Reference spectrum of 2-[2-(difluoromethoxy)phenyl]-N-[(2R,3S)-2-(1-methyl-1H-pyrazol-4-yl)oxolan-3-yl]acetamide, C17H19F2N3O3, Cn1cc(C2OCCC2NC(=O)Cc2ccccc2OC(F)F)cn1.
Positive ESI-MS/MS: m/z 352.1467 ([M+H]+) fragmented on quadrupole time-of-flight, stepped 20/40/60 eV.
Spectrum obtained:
{86.061 | 7 = C4H8NO+ / 95.061 | 10 / 109.046 | 41 / 109.077 | 6 / 121.077 | 6 / 123.092 | 5 = C7H11N2+ / 133.077 | 7 / 138.103 | 13 / 150.103 | 33 / 151.091 | 13 / 157.047 | 22 = C8H7F2O+ / 168.114 | 100 / 178.098 | 6 / 270.094 | 29 = C13H14F2NO3+ / 334.137 | 5 = C17H18F2N3O2+ / 352.147 | 26 = C17H20F2N3O3+}
CCS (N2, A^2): 179.3
